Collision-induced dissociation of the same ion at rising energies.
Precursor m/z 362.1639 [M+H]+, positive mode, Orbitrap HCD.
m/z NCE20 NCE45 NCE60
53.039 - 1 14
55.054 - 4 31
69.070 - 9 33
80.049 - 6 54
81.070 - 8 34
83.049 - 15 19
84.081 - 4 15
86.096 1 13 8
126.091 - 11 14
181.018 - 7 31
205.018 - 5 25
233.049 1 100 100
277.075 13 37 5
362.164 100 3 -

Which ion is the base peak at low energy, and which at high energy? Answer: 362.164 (C17H24N5O2S+) and 233.049 (C10H9N4OS+), respectively.
1. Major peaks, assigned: 277.075 C12H13N4O2S+, 233.049 C10H9N4OS+, 205.018 C8H5N4OS+, 181.018 C6H5N4OS+, 126.091 C7H12NO+, 86.096 C5H12N+, 84.081 C5H10N+, 83.049 C5H7O+
2. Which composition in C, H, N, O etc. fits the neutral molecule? C17H23N5O2S
3. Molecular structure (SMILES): O=C(CC1CCN(c2nnc(-c3ccon3)s2)CC1)NC1CCCC1
